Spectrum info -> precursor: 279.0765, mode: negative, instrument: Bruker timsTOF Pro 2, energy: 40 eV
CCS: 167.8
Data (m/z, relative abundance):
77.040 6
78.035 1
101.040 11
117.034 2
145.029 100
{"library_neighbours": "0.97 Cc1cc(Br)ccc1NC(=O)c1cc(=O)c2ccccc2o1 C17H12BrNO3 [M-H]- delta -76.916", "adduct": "[M-H]-", "neutral_mass": "280.0848", "formula": "C16H12N2O3", "smiles": "O=C(NCc1ccncc1)c1cc(=O)c2ccccc2o1"}
